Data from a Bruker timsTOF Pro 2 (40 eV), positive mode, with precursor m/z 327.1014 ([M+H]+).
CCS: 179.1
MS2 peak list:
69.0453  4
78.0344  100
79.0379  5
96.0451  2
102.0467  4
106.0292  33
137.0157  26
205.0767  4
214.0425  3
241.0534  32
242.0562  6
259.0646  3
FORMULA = C17H15ClN4O
SMILES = O=C(NCC(c1ccc(Cl)cc1)n1ccnc1)c1ccccn1
